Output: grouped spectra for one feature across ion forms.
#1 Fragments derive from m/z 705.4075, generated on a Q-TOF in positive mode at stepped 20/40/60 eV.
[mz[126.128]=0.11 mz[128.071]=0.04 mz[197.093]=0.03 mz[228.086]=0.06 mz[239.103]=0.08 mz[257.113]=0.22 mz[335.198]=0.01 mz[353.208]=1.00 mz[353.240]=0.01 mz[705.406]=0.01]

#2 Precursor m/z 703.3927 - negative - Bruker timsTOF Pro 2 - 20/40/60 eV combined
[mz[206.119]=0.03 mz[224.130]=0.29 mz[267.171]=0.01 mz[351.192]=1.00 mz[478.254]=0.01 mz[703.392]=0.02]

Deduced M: 352.2001 from 705.4075 as [2M+H]+; 352.2000 from 703.3927 as [2M-H]-.
Formula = C18H28N2O5
Fragments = from the [2M-H]- precursor, 351.192 C18H27N2O5-; 224.130 C12H18NO3-; 206.119 C12H16NO2-
Smiles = O=C(O)CC1CN(C(=O)C2CC(=O)N(C3CCCCCC3)C2)CCO1
